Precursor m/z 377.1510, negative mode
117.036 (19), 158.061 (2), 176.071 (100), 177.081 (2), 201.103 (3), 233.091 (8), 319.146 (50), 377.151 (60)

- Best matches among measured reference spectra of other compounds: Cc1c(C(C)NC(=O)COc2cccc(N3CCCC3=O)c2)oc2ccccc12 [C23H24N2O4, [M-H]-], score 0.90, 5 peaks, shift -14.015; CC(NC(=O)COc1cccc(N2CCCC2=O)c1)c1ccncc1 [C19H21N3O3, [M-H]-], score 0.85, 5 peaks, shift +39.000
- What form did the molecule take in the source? [M-H]-
- What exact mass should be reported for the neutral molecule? 378.1580
- Possible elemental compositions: C22H22N2O4 (+0.8 ppm), C17H25F3N2O2S (-1.6 ppm), C19H29ClF2OS (-3.4 ppm), C10H28ClFN8S2 (+8.4 ppm); 101 CHNOPSFCl formulas within 10 ppm
- What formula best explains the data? C22H22N2O4
- Label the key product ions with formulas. 319.146 C20H19N2O2-, 176.071 C10H10NO2-, 117.036 C8H5O-
- What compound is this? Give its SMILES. CC(NC(=O)COc1cccc(N2CCCC2=O)c1)c1cc2ccccc2o1
- Instrument: Bruker timsTOF Pro 2
- Energy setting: 20 eV
- Collision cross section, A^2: 189.4
